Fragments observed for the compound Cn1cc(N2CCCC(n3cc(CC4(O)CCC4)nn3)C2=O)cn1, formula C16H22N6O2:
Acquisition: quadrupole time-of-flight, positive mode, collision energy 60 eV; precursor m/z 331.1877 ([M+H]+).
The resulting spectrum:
(77.038 8)
(80.049 6)
(81.045 4)
(91.055 8)
(93.057 7)
(95.061 10)
(97.064 5)
(106.065 7)
(108.056 77)
(110.072 15)
(134.071 5)
(148.087 14)
(150.103 100)
(178.098 12)
Ion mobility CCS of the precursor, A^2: 185.1
